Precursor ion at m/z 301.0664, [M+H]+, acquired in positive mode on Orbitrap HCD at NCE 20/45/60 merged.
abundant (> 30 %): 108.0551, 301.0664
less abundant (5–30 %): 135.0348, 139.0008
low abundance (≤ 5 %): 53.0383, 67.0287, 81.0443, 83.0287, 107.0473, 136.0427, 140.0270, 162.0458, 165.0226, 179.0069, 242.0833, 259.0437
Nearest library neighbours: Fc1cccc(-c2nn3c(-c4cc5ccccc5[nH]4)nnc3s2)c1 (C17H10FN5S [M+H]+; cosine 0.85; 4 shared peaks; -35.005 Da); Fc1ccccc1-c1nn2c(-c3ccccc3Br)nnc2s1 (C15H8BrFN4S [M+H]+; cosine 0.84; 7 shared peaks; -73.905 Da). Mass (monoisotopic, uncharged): 300.0593. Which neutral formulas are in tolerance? C13H9FN6S (-0.7 ppm), C20H9FO2 (+1.6 ppm), C10H16ClF2N2O2P (-4.9 ppm); 30 CHNOPSFCl formulas within 5 ppm. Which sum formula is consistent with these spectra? C13H9FN6S. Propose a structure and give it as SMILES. n1nc2sc(-c3cccc(F)c3)nn2c1-c1cc(C)[nH]n1. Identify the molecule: 6-(3-fluorophenyl)-3-(3-methyl-1H-pyrazol-5-yl)[1,2,4]triazolo[3,4-b][1,3,4]thiadiazole.
